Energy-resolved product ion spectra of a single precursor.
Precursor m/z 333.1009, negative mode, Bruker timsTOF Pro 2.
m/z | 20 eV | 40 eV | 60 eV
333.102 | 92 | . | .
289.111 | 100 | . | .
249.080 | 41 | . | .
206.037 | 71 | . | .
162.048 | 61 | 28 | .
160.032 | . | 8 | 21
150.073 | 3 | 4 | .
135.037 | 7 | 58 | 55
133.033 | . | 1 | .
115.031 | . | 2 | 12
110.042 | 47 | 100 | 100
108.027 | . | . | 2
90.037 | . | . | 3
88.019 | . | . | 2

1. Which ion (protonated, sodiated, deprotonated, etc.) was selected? [M-H]-
2. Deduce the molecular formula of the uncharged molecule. C15H15FN4O4
3. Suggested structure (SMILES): C(C(=O)O)C1CN(C(=O)c2cnn(-c3ccc(F)cc3)n2)CCO1
4. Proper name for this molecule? 2-{4-[2-(4-fluorophenyl)-2H-1,2,3-triazole-4-carbonyl]morpholin-2-yl}acetic acid
